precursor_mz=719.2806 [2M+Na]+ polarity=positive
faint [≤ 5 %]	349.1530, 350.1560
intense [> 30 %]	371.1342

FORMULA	C19H19F3N2O
FRAGMENTS	371.1342 C19H19F3N2NaO+
INSTRUMENT	Bruker timsTOF Pro 2
COLLISION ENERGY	stepped 20/40/60 eV
CCS	270.4
